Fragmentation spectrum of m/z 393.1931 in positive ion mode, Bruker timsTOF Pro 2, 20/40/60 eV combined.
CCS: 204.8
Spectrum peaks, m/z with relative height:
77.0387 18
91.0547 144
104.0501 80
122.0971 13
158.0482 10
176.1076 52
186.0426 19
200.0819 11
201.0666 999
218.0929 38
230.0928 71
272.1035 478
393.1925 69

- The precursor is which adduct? [M+H]+
- Deduce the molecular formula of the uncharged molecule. C22H24N4O3
- Structure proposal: COc1cn(-c2ccccc2)nc1C(=O)NCCC(=O)N(C)Cc1ccccc1
- What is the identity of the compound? N-benzyl-3-[(4-methoxy-1-phenyl-1H-pyrazol-3-yl)formamido]-N-methylpropanamide
